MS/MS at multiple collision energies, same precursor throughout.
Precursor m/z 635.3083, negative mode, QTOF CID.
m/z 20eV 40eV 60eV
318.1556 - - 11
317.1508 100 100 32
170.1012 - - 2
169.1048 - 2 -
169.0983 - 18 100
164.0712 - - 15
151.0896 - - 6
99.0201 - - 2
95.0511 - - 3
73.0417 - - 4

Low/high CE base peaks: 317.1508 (C17H21N2O4-) / 169.0983 (C8H13N2O2-).
{"adduct": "[2M-H]-", "fragments": "317.1508 C17H21N2O4-, 169.0983 C8H13N2O2-, 164.0712 C9H10NO2-", "formula": "C17H22N2O4", "smiles": "O=C(O)CC(NC(=O)CN1CCCCCC1=O)c1ccccc1"}
